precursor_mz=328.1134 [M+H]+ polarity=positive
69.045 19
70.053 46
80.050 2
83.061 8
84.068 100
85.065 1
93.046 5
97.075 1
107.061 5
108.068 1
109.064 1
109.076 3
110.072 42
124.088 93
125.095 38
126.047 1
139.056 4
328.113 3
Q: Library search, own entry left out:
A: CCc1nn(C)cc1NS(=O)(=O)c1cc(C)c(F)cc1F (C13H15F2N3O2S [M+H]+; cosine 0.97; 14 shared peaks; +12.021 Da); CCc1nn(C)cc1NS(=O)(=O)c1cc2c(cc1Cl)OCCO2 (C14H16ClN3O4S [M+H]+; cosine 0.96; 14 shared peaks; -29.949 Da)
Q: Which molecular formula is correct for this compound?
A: C14H18FN3O3S
Q: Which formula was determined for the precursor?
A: C14H19FN3O3S+
Q: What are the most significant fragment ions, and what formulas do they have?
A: 110.072 C5H8N3+, 107.061 C6H7N2+, 83.061 C4H7N2+
Q: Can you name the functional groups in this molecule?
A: methoxy; sulfonamide; benzene ring; pyrazole; aryl fluoride
Q: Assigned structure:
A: CCc1nn(C)cc1NS(=O)(=O)c1ccc(OC)c(F)c1C
Q: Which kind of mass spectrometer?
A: Bruker timsTOF Pro 2
Q: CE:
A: 40 eV
Q: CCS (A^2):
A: 176.8
